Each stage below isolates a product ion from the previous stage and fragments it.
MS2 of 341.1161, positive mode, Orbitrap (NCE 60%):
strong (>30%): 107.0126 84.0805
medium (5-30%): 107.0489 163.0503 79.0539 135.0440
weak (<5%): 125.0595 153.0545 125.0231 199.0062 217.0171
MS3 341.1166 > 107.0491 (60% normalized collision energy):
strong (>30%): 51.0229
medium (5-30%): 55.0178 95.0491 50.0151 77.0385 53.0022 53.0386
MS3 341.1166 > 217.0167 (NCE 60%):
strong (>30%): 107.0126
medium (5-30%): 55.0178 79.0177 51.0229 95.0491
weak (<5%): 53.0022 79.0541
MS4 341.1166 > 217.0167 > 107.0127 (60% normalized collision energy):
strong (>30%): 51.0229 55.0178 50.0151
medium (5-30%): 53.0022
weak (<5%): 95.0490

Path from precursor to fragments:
C15H21N2O5S+ -(C8H14N2O4S)-> C7H7O+
Precursor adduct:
[M+H]+
Write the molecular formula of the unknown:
C15H20N2O5S
Output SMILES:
CNC(=O)C1CCCCN1S(=O)(=O)c1cccc2c1OCCO2
